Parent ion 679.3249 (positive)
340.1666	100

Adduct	[2M+H]+
Formula	C19H21N3O3
Smiles	COCC(=O)Nc1ccc(NC2CCN(c3ccccc3)C2=O)cc1
Instrument	Bruker timsTOF Pro 2
Collision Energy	20 eV
Ccs	262.7
